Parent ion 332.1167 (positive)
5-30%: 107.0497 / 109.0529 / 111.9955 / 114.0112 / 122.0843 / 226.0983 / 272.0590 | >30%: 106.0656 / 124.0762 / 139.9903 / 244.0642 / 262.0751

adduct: [M+H]+
formula: C17H18ClN3O2
smiles: Cc1ccc(NC(=O)C(C)C)cc1NC(=O)c1ccncc1Cl
instrument: Bruker timsTOF Pro 2
collision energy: 40 eV
ccs: 174.2
